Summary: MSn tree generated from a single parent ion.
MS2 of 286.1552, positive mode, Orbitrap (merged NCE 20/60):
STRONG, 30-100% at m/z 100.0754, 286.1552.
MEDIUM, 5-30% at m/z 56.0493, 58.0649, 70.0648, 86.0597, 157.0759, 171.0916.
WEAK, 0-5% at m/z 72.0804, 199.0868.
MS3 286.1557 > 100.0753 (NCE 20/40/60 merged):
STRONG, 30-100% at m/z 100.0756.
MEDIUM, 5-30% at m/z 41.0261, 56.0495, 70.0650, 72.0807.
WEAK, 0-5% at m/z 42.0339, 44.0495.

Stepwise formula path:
C16H20N3O2+ -(C11H10N2O)-> C5H10NO+
Question: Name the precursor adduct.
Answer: [M+H-H2O]+
Question: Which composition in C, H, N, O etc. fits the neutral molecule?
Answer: C16H21N3O3
Question: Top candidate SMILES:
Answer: CCC(O)c1nc2ccccc2n1CC(=O)N1CCOCC1
